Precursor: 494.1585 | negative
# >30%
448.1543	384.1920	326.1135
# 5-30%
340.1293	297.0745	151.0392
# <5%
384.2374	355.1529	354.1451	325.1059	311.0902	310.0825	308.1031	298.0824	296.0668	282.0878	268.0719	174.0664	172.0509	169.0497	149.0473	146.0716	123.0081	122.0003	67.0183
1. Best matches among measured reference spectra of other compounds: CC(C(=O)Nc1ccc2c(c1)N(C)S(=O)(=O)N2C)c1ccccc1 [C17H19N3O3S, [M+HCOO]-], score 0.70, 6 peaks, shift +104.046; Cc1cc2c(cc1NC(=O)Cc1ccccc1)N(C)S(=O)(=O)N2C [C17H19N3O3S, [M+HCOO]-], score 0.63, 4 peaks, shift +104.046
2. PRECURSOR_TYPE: [M+HCOO]-
3. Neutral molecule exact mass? 449.1621
4. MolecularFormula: C21H27N3O6S
5. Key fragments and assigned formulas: 448.1543 C21H26N3O6S-; 384.1920 C21H26N3O4-; 354.1451 C19H20N3O4-; 174.0664 C9H8N3O-; 146.0716 C8H8N3-
6. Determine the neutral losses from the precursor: CH2O2 (formic acid from the adduct) to 448.1543
7. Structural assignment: CCOc1cc(C(=O)Nc2ccc3c(c2)N(C)S(=O)(=O)N3C)cc(OCC)c1OCC
8. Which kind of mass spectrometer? Orbitrap ID-X
9. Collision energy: stepped or merged NCE 15/20/60
